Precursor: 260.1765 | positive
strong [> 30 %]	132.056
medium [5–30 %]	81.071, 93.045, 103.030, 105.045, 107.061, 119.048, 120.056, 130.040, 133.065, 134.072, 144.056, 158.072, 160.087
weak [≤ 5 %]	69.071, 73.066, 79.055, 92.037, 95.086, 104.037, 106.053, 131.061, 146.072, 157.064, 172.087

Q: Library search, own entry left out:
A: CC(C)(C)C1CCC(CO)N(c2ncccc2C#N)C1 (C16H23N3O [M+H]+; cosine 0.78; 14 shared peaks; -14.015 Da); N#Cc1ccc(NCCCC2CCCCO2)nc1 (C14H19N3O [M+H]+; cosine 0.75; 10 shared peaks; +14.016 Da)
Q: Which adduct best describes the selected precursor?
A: [M+H]+
Q: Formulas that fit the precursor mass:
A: C12H22FN3O2 (-1.5 ppm), C15H21N3O (+2.9 ppm), C13H26NO2P (-3.4 ppm), C14H26ClNO (-4.1 ppm); 6 CHNOPSFCl formulas within 10 ppm
Q: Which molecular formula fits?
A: C15H21N3O
Q: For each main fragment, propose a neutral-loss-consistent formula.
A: 160.087 C9H10N3+, 158.072 C9H8N3+, 134.072 C7H8N3+, 132.056 C7H6N3+, 120.056 C6H6N3+, 105.045 C6H5N2+, 103.030 C6H3N2+, 81.071 C6H9+
Q: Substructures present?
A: nitrile, pyridine
Q: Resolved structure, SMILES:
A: CC(C)C1OCCCC1CNc1ccc(C#N)nc1
Q: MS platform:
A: Bruker timsTOF Pro 2
Q: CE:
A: 40 eV
Q: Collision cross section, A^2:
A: 170.5
